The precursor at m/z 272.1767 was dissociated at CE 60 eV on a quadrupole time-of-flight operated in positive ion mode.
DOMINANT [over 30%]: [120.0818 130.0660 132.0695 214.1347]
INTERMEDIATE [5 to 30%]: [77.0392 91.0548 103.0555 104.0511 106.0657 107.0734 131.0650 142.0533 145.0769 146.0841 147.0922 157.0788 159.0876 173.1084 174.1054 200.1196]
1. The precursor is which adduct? [M+H]+
2. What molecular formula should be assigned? C16H21N3O
3. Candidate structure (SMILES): CC(=O)Nc1cc(C(C)(C)C)nn1-c1cccc(C)c1
